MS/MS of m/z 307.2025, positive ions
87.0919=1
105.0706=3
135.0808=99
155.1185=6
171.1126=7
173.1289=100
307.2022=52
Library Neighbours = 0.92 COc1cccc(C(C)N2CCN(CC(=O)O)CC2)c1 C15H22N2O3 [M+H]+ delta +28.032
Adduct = [M+H]+
Neutral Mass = 306.1943
Formula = C17H26N2O3
Fragments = 173.1289 C8H17N2O2+, 171.1126 C8H15N2O2+, 135.0808 C9H11O+
Rdbe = 6
Name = 4-{4-[1-(3-methoxyphenyl)ethyl]piperazin-1-yl}butanoic acid
Smiles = COc1cccc(C(C)N2CCN(CCCC(=O)O)CC2)c1
Instrument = Bruker timsTOF Pro 2
Collision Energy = 20 eV
Ccs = 177.7
